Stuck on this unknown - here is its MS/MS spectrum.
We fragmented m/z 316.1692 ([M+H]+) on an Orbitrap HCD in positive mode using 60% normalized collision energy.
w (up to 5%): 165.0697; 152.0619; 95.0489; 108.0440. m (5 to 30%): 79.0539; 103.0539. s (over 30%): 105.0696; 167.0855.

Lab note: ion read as [M+H]+, so M = 316.1692 - 1.0073 = 315.1619 Da.
Accurate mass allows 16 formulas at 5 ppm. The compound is C22H21NO (-1.2 ppm, 13 rings plus double bonds).
The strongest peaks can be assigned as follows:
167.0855 C13H11+, loss of C9H11NO
105.0696 C8H9+, loss of C14H13NO
103.0539 C8H7+, loss of C14H15NO
79.0539 C6H7+, loss of C16H15NO
For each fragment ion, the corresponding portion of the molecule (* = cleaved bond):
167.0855 *Cc1ccc(-c2ccccc2)cc1
105.0696 *C(C)c1ccccc1
103.0539 *C(C)c1ccccc1
The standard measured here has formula C22H21NO and structure CC(NC(=O)Cc1ccc(-c2ccccc2)cc1)c1ccccc1.
